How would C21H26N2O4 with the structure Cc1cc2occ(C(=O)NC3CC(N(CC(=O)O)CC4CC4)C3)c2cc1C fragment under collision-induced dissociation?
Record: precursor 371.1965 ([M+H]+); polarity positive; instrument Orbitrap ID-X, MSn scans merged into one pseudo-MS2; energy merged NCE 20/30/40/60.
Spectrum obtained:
- (371.1966 18)
- (317.1500 6)
- (271.1447 2)
- (242.1178 38)
- (182.1178 4)
- (173.0599 100)
- (145.0648 4)
- (128.0707 7)
- (125.0710 3)
- (117.0699 17)
- (116.0621 4)
- (115.0543 35)
- (102.0465 3)
- (91.0543 43)
- (89.0386 7)
- (82.0650 4)
- (65.0386 5)
- (63.0229 4)
- (55.0541 16)
